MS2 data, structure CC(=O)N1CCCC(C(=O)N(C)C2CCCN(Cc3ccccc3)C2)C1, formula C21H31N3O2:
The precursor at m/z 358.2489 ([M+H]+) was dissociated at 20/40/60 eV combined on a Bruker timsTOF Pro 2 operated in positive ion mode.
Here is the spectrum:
358.249 (100), 174.129 (54), 91.055 (52), 112.076 (4)
CCS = 183.2
